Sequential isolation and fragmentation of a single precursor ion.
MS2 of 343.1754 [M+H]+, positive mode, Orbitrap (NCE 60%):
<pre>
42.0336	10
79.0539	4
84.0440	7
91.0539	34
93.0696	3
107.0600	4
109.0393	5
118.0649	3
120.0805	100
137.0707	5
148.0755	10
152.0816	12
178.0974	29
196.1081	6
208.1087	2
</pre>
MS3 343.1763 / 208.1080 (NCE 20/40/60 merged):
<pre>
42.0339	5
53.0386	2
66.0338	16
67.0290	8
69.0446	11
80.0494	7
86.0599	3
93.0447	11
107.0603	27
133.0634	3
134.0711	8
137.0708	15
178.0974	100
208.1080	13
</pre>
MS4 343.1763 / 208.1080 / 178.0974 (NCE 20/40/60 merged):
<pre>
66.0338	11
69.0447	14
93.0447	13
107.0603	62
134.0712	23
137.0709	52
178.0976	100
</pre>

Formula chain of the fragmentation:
C18H23N4O3+, minus C8H9NO gives C10H14N3O2+, minus CH2O gives C9H12N3O+
1. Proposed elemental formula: C18H22N4O3
2. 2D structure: C1COCCN1c1nc(C)cc(=O)n1CC(=O)N(C)c1ccccc1
3. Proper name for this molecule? N-METHYL-2-[4-METHYL-2-(MORPHOLIN-4-YL)-6-OXO-1,6-DIHYDROPYRIMIDIN-1-YL]-N-PHENYLACETAMIDE
